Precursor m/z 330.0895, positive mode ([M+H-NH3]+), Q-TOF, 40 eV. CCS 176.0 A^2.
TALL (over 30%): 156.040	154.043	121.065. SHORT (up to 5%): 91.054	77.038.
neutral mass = 346.1084
precursor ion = C18H17ClNO3+
formula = C18H19ClN2O3
rdbe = 10
smiles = COc1ccc(CC(=O)NC(C)(C(N)=O)c2cccc(Cl)c2)cc1
